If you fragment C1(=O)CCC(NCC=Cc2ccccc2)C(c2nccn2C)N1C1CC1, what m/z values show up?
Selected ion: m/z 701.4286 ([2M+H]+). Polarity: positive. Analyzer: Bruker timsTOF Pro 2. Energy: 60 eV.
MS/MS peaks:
180.113  100 C9H14N3O+ / 138.067  46 C6H8N3O+ / 117.070  31 C9H9+ / 211.123  24 C14H15N2+ / 294.163  13 C18H20N3O+ / 110.097  8 C7H12N+ / 83.060  4 C4H7N2+ / 192.153  4 / 97.040  4 / 178.096  3 C9H12N3O+ / 95.060  3 C5H7N2+
